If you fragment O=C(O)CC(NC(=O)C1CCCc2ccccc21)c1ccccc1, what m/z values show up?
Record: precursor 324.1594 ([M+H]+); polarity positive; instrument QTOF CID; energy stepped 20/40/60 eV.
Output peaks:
{"ms2": [[77.039,5,"C6H5+"],[79.055,12,"C6H7+"],[91.055,22,"C7H7+"],[103.055,5,"C8H7+"],[106.066,14,"C7H8N+"],[107.050,19],[115.055,2,"C9H7+"],[116.062,4,"C9H8+"],[129.070,4,"C10H9+"],[131.050,8,"C9H7O+"],[131.086,100,"C10H11+"],[148.076,4,"C9H10NO+"],[149.060,7,"C9H9O2+"],[166.087,10,"C9H12NO2+"],[176.107,26,"C11H14NO+"],[264.139,5,"C18H18NO+"],[306.150,3,"C20H20NO2+"],[324.160,3,"C20H22NO3+"]]}
Ion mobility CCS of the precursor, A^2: 267.2
